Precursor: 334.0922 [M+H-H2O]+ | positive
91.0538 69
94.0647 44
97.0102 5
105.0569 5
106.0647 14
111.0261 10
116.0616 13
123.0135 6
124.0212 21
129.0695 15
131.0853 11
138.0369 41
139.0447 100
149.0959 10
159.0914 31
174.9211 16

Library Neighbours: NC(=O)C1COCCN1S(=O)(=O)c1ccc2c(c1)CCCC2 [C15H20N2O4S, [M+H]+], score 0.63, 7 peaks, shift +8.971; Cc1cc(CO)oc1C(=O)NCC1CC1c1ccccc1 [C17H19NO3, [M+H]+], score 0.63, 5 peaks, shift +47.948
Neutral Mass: 351.0963
Candidate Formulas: C10H15F6N5S (+0.7 ppm), C17H21NO3S2 (-2.3 ppm), C9H23ClFN5O2S2 (-3.1 ppm), C17H13N5O4 (-3.6 ppm), C11H17F4NO7 (+3.9 ppm); 46 CHNOPSFCl formulas within 5 ppm
Formula: C17H21NO3S2
Fragments: 139.0447 C7H9NS+, 138.0369 C7H8NS+, 129.0695 C10H9+, 124.0212 C6H6NS+, 91.0538 C7H7+
Smiles: CC(O)(CNS(=O)(=O)c1ccc2c(c1)CCCC2)c1cccs1
Instrument: Orbitrap ID-X
Collision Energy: NCE 60%
